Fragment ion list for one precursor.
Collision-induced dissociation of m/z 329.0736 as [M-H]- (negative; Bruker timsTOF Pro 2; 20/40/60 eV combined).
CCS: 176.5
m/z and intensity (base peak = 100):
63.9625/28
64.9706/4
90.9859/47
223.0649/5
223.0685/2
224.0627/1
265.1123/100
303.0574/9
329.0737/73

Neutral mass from [M-H]-: 329.0736 + 1.0073 = 330.0809 Da.
The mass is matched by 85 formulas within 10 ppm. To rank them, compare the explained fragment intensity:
C9H16F2N4O5S -0.2 ppm, 100%
C14H19ClN2O3S +1.2 ppm, 100%
C13H19N2O4PS +1.7 ppm, 100%
C12H15FN4O4S +3.2 ppm, 100%
C12H18N4O3S2 -3.5 ppm, 100%
Fragment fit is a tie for C14H19ClN2O3S and C12H18N4O3S2. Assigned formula C14H19ClN2O3S (+1.2 ppm, RDBE 6).
Subformula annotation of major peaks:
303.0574 C12H16ClN2O3S-, loss of acetylene (C2H2)
265.1123 C14H18ClN2O-, loss of sulfur dioxide (O2S)
223.0649 C11H12ClN2O-, loss of C3H6O2S
90.9859 C2H3O2S-, loss of C12H15ClN2O
63.9625 O2S-, loss of C14H18ClN2O
Substructures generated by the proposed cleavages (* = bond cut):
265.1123 *CCCN(CC*)CC(=O)NCc1ccc(Cl)cc1
It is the C14H19ClN2O3S compound drawn as O=C(CN1CCCS(=O)(=O)CC1)NCc1ccc(Cl)cc1.
